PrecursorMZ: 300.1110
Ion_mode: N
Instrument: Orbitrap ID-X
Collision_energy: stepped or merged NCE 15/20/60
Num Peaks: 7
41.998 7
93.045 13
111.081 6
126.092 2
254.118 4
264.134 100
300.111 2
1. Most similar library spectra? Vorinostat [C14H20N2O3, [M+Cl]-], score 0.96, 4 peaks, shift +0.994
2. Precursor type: [M+Cl]-
3. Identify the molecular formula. C13H19N3O3
4. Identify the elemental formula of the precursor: C13H19ClN3O3-
5. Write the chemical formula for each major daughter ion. 264.134 C13H18N3O3-; 93.045 C5H5N2-; 41.998 CNO-
6. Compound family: Pyridines and derivatives
7. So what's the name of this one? pyroxamide
8. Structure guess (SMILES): O=C(CCCCCCC(=O)Nc1cccnc1)NO
